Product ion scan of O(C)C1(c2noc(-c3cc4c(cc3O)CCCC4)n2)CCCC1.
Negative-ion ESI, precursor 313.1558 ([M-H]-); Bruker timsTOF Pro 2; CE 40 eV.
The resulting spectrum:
[105.0450,2.1] | [107.0611,6.3] | [143.0717,4.8] | [143.0755,7.4] | [160.0400,76.4] | [161.0476,3.3] | [170.0624,4.4] | [171.0694,3.6] | [172.0764,7.1] | [188.0717,100.0] | [214.0734,15.9] | [313.1552,5.1]
Collision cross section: 186.3
